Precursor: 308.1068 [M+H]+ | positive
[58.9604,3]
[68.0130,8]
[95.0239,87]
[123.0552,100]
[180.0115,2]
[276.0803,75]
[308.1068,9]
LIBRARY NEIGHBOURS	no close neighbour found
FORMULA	C14H17N3O3S
FRAGMENTS	276.0803 C13H14N3O2S+; 123.0552 C6H7N2O+; 95.0239 C4H3N2O+
GROUPS	ester, amide, methoxy, thiophene, pyrazole
SMILES	CCn1cc(C(=O)Nc2sc(C)c(C)c2C(=O)OC)cn1
INSTRUMENT	Orbitrap ID-X, MSn scans merged into one pseudo-MS2
COLLISION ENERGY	merged NCE 15/20/40/60
